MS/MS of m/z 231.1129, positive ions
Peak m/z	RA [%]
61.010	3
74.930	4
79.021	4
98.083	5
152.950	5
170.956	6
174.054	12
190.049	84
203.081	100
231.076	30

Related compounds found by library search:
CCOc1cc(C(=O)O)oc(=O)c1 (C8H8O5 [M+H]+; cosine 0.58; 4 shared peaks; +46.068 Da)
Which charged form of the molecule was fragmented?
[M+H-H2O]+
What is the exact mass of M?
248.1161
Molecular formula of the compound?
C13H16N2O3
MS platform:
Orbitrap ID-X
Energy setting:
30% (normalized)
